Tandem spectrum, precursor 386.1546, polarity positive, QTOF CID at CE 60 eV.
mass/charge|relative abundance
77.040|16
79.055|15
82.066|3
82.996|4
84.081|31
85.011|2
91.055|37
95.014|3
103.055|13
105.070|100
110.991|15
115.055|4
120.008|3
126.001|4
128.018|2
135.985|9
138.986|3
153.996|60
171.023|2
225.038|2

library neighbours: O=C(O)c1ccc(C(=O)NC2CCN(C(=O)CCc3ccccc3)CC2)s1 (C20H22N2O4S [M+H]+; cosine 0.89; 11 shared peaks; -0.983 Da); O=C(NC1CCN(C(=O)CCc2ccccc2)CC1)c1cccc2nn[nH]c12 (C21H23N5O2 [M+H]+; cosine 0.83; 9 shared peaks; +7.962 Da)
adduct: [M+H]+
candidate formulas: C17H21F6NO2 (-0.8 ppm), C11H24ClN7O6 (-0.9 ppm), C19H28ClNO3S (-1.3 ppm), C20H23N3O3S (+3.4 ppm); 101 CHNOPSFCl formulas within 10 ppm
formula: C20H23N3O3S
precursor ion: C20H24N3O3S+
fragments: 153.996 C6H4NO2S+, 105.070 C8H9+, 91.055 C7H7+
diagnostic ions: 91.055 = benzyl/tropylium; 84.081 = tetrahydropyridinium (piperidine type); 77.040 = phenyl
smiles: NC(=O)c1csc(C(=O)NC2CCN(C(=O)CCc3ccccc3)CC2)c1
